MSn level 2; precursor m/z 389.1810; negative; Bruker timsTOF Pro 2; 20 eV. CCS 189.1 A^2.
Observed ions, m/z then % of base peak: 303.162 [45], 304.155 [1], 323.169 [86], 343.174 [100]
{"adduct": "[M+HCOO]-", "candidate_formulas": "C16H23F3N4O (+1.2 ppm), C11H21FN10O2 (-1.5 ppm), C17H28O7 (-2.1 ppm), C12H25N8O2P (-2.9 ppm), C17H32Cl2F2 (-6.1 ppm); 46 CHNOPSFCl formulas within 10 ppm", "formula": "C16H23F3N4O", "rdbe": "6", "smiles": "Cn1ccnc1CN1CC(F)CC1CNC(=O)C1CCC(F)(F)C1"}
